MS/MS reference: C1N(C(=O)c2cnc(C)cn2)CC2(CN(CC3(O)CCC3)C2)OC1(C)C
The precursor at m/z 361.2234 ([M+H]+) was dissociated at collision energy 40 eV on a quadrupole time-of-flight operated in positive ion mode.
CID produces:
67.055 40 C5H7+
68.050 18 C4H6N+
93.045 73 C5H5N2+
96.081 100 C6H10N+
114.092 29 C6H12NO+
121.040 66 C6H5N2O+
122.097 16 C8H12N+
145.077 18
152.107 28 C9H14NO+
174.103 22 C10H12N3+
192.114 17 C10H14N3O+
204.114 17 C11H14N3O+
248.140 36 C13H18N3O2+
260.139 24 C14H18N3O2+
315.182 27 C17H23N4O2+
343.213 19 C19H27N4O2+
Ion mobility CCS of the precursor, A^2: 192.9
